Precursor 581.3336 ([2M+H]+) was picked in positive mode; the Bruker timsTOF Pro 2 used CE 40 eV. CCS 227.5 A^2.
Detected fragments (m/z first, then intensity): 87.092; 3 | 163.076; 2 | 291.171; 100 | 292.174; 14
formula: C16H22N2O3
fragments: 291.171 C16H23N2O3+
smiles: NC1CCN(C(=O)CCc2ccc3c(c2)OCCCO3)C1
name: 1-[(3R)-3-aminopyrrolidin-1-yl]-3-(3,4-dihydro-2H-1,5-benzodioxepin-7-yl)propan-1-one
